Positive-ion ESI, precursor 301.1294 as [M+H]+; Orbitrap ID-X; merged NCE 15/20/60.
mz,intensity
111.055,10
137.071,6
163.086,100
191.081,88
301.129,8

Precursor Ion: C15H17N4O3+
Formula: C15H16N4O3
Smiles: CC(C(=O)Nc1ncccc1O)n1nc2c(cc1=O)CCC2
